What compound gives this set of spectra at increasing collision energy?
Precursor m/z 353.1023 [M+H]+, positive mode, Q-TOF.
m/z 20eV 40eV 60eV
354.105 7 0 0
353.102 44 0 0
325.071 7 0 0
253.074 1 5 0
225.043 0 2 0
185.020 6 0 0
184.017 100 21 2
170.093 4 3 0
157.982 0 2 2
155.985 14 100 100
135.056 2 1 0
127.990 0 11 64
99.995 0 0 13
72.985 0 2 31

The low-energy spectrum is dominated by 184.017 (C8H7ClNO2+), the high-energy spectrum by 155.985 (C6H3ClNO2+).
{"fragments": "184.017 C8H7ClNO2+; 155.985 C6H3ClNO2+; 127.990 C5H3ClNO+; 99.995 C4H3ClN+", "formula": "C15H17ClN4O4", "smiles": "CCOc1ncc(C(=O)NC2COCC2Oc2cn[nH]c2)cc1Cl", "name": "5-chloro-6-ethoxy-N-[(3S,4S)-4-(1H-pyrazol-4-yloxy)oxolan-3-yl]pyridine-3-carboxamide"}
